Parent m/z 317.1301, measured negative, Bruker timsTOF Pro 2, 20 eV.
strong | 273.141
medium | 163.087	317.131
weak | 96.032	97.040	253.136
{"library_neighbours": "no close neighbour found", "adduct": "[M-H]-", "formula": "C17H19FN2O3", "fragments": "273.141 C16H18FN2O-, 163.087 C9H11N2O-", "groups": "carboxylic acid; tertiary amine; benzene ring; piperidine; aryl fluoride", "smiles": "Fc1ccccc1CC1CCCCN1Cc1nc(C(=O)O)co1"}
